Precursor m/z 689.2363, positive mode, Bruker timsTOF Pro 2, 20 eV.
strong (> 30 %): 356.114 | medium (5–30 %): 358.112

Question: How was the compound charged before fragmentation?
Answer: [2M+Na]+
Question: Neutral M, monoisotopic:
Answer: 333.1244
Question: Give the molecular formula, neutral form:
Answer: C17H20ClN3O2
